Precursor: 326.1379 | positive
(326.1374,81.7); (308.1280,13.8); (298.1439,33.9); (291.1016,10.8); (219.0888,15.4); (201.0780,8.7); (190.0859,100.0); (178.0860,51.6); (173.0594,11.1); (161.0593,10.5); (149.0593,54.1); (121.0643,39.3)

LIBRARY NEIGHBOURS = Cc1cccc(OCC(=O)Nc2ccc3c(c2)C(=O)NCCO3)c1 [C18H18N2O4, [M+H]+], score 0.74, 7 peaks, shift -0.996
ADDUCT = [M+H-H2O]+
FORMULA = C19H21NO5
GROUPS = amide; alcohol; benzene ring
SMILES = Cc1ccccc1OCC(=O)NCC(C)(O)c1ccc2c(c1)OCO2
INSTRUMENT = Orbitrap ID-X
COLLISION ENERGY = NCE 20%
